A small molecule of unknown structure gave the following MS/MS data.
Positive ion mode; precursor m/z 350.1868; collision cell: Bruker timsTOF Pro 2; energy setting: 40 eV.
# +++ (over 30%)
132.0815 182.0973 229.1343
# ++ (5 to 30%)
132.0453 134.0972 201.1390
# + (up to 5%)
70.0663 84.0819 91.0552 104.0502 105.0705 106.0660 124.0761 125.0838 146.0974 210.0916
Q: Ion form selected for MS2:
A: [M+H]+
Q: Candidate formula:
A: C21H23N3O2
Q: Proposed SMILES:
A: C=CCN1CCC(NC(C(=O)Nc2ccccc2)c2ccccc2)C1=O
Q: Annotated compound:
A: 2-{[2-oxo-1-(prop-2-en-1-yl)pyrrolidin-3-yl]amino}-N,2-diphenylacetamide
